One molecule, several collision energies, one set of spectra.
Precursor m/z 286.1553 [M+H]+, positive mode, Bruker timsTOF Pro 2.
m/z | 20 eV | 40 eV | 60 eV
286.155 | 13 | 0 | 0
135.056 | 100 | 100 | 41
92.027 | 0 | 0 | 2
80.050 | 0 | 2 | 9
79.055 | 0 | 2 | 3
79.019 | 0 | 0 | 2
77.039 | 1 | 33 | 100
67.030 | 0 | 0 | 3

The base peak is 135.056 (C7H7N2O+) when the collision energy is low and 77.039 (C6H5+) when it is high.
formula: C16H19N3O2
smiles: c1(C2CC2)cc(C(=O)Nc2cccc(OCCC)c2)n[nH]1
